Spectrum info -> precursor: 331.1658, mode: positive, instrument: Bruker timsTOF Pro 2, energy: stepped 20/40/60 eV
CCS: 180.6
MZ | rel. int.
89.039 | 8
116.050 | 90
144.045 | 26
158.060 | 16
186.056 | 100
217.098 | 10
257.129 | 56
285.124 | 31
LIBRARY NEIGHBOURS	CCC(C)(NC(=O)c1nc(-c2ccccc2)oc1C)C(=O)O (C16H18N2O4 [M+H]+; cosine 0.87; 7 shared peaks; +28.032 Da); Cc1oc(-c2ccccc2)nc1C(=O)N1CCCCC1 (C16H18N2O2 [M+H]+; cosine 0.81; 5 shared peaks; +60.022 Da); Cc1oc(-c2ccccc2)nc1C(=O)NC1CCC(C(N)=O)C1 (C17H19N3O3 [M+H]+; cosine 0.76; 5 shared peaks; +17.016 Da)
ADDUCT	[M+H]+
CANDIDATE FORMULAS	C11H28ClN4O3P (-0.7 ppm), C18H22N2O4 (+1.7 ppm), C10H26N4O6S (+3.7 ppm), C18H22F4O (-6.5 ppm); 48 CHNOPSFCl formulas within 10 ppm
FORMULA	C18H22N2O4
PRECURSOR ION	C18H23N2O4+
SMILES	CCOC(=O)C(C)(C)N(C)C(=O)c1nc(-c2ccccc2)oc1C
